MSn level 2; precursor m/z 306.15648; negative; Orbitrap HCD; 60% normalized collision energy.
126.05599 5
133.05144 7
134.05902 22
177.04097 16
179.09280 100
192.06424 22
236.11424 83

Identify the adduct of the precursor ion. [M-H]-. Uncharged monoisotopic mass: 307.1644. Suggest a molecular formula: C14H21N5O3. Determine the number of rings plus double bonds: 7. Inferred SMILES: CCCC(=O)NCC(=O)Nc1cnc(N2CCOCC2)nc1.
